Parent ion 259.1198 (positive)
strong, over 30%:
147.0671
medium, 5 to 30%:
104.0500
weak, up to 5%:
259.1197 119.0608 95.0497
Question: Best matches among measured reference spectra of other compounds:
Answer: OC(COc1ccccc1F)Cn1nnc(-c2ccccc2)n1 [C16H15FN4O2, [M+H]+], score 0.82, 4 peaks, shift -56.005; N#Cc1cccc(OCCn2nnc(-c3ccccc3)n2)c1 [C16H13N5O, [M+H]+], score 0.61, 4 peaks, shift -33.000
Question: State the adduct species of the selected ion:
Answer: [M+H]+
Question: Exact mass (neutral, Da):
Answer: 258.1117
Question: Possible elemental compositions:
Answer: C13H14N4O2 (+3.3 ppm), C9H20ClFN2O3 (-8.2 ppm), C10H18N4O2S (-9.8 ppm); 17 CHNOPSFCl formulas within 10 ppm
Question: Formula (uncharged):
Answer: C13H14N4O2
Question: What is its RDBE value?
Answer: 9
Question: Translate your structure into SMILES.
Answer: O=C(O)C1(n2nnc(-c3ccccc3)n2)CCCC1
Question: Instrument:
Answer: Bruker timsTOF Pro 2
Question: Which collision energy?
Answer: 20 eV
Question: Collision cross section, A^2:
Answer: 160.3
